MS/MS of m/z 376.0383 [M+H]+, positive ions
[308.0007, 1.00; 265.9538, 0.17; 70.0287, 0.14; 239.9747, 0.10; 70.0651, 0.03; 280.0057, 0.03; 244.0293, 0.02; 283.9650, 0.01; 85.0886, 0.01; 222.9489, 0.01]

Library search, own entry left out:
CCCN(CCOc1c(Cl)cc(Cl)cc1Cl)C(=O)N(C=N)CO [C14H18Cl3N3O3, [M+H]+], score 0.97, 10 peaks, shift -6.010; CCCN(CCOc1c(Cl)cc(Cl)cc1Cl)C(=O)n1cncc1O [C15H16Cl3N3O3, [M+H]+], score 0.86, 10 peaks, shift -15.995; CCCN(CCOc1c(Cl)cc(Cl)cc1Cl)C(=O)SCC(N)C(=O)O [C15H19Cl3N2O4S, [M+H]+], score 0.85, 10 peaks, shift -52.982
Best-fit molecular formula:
C15H16Cl3N3O2
PRECURSOR_FORMULA:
C15H17Cl3N3O2+
Main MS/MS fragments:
308.0007 C12H13Cl3NO2+; 265.9538 C9H7Cl3NO2+; 239.9747 C8H9Cl3NO+
Compute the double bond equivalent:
8
Superclass/class:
Benzenoids > Phenol ethers
Which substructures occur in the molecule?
benzene ring, imidazole, aryl chloride
Elucidated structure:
CCCN(CCOc1c(Cl)cc(Cl)cc1Cl)C(=O)n1ccnc1
Which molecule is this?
Prochloraz
Instrument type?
Orbitrap ID-X
Which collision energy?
NCE 15
